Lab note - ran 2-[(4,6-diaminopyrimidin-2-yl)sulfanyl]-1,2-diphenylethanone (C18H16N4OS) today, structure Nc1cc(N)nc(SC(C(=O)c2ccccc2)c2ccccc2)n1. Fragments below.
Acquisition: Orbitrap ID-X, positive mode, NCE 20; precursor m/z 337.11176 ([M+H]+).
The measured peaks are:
+++ [> 30 %]: 337.11136
++ [5–30 %]: 167.08551	195.08035	199.09767
+ [≤ 5 %]: 105.03338	319.10104
